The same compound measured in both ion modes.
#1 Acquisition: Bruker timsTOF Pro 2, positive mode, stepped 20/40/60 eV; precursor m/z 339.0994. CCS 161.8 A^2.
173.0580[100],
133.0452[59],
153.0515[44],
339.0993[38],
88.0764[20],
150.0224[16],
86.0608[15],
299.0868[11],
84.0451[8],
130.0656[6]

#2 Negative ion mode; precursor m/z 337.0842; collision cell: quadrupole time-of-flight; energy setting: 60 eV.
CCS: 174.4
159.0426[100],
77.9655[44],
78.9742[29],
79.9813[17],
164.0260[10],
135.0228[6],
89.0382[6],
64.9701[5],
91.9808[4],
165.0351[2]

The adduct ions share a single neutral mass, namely 338.0921 from 339.0994 as [M+H]+; 338.0915 from 337.0842 as [M-H]-.
Q: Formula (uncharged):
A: C13H17F3N2O3S
Q: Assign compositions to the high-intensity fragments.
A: from the [M-H]- precursor, 164.0260 C4H8N2O3S-; 159.0426 C8H6F3-; 79.9813 H2NO2S-; 78.9742 HNO2S-; 77.9655 NO2S-
Q: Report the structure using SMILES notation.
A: O=S(=O)(NCCc1ccc(C(F)(F)F)cc1)N1CCOCC1
